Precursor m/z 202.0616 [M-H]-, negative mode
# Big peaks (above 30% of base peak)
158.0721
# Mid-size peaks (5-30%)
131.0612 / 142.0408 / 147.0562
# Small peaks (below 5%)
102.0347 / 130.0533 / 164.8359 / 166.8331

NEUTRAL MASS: 203.0695
FORMULA: C10H9N3O2
FRAGMENTS: 158.0721 C9H8N3-, 142.0408 C8H4N3-, 131.0612 C8H7N2-
NEUTRAL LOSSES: CO2 (carbon dioxide) to 158.0721, C2H4O2 (acetic acid) to 142.0408
SMILES: O=C(O)CNc1ncnc2ccccc12
INSTRUMENT: Orbitrap ID-X
COLLISION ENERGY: NCE 30%
